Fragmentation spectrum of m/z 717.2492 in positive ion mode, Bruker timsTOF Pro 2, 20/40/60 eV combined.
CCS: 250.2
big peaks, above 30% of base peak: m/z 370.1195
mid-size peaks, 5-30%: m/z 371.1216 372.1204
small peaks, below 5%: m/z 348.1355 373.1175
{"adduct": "[2M+Na]+", "formula": "C17H21N3O3S"}
